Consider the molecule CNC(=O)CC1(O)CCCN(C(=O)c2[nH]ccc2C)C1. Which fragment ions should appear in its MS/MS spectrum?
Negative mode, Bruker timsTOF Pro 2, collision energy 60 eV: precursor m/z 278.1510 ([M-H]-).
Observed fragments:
high: [80.0507 [C5H6N-]]
mid: [98.0603 [C5H8NO-] / 107.0378 [C6H5NO-] / 108.0451 [C6H6NO-] / 122.0608 [C7H8NO-]]
low: [94.0653 [C6H8N-] / 105.0461 [C6H5N2-] / 120.0462 [C7H6NO-]]
CCS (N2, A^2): 165.2
